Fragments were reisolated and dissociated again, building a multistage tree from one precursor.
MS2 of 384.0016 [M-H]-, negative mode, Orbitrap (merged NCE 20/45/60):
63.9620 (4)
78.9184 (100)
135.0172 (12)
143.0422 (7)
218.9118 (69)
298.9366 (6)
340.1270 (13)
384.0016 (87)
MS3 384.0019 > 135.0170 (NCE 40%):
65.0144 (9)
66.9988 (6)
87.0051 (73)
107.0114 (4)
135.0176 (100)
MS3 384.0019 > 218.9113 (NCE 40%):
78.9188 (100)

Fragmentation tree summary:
C14H15BrN3O3S- -(C8H11N3O)-> C6H4BrO2S-
{"formula": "C14H16BrN3O3S", "smiles": "O=S(=O)(Nc1cnn(CC2CCCO2)c1)c1cccc(Br)c1"}
